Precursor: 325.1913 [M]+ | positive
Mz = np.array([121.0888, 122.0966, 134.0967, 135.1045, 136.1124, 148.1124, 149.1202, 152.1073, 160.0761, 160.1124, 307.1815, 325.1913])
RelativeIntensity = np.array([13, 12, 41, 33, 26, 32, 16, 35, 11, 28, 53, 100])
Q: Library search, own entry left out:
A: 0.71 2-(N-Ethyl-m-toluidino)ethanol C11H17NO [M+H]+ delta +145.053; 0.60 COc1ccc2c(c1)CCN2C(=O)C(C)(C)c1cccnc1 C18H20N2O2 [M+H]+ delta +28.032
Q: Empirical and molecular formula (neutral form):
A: C20H25N2O2+
Q: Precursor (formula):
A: C20H25N2O2+
Q: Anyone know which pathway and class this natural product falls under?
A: Alkaloids / Tryptophan alkaloids / Corynanthe type
Q: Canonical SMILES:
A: CC=C1C[N+]2(C)C3CC1C(CO)C2Cc1c3[nH]c2ccc(O)cc12
Q: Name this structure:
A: Spegatrine
Q: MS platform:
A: Orbitrap ID-X
Q: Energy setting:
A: merged NCE 20/45/60
